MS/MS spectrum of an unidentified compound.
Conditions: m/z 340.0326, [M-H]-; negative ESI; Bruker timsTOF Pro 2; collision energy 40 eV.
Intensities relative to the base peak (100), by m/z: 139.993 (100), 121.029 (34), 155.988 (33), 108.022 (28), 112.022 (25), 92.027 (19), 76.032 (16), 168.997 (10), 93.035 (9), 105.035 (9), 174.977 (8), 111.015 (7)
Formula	C14H15NO5S2
Smiles	CCOc1ccc(S(=O)(=O)Nc2cscc2C)cc1C(=O)O
